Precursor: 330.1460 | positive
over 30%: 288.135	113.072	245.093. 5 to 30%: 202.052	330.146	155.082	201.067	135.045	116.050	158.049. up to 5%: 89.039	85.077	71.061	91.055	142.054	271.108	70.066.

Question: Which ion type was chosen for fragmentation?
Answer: [M+H]+
Question: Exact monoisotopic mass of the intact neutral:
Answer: 329.1376
Question: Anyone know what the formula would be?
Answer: C17H19N3O4
Question: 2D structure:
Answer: COc1ccccc1-c1cc(C(=O)N2CCN(C(C)=O)CC2)no1
Question: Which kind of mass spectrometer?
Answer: Bruker timsTOF Pro 2
Question: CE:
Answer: 20/40/60 eV combined
